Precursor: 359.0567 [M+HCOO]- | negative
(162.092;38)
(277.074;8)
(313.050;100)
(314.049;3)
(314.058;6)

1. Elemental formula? C14H16Cl2N2O2
2. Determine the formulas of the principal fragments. 314.058 C14H16Cl2N2O2-; 313.050 C14H15Cl2N2O2-; 277.074 C14H14ClN2O2-; 162.092 C10H12NO-
3. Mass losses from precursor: CH2O2 (formic acid from the adduct) to 313.050
4. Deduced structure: O=C(NCC=C(Cl)Cl)N1CCOC(c2ccccc2)C1
5. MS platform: Bruker timsTOF Pro 2
6. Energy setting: 20 eV
7. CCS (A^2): 195.5
